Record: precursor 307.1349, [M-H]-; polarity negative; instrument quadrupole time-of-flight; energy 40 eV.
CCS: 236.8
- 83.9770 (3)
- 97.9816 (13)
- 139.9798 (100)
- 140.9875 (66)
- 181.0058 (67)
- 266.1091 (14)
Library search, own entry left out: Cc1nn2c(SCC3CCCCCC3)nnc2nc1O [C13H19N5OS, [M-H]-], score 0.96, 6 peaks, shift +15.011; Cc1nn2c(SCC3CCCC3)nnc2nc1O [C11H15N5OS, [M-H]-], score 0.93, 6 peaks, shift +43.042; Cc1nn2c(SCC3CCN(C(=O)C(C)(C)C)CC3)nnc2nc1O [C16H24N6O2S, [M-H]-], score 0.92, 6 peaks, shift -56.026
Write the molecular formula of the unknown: C13H20N6OS
Main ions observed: 266.1091 C11H16N5OS-; 181.0058 C5H3N5OS-
Neutral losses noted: C2H3N (acetonitrile) to 266.1091
What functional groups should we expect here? tertiary amine, thioether, piperidine
Structure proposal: Cc1nn2c(SCCC3CCCCN3C)nnc2nc1O
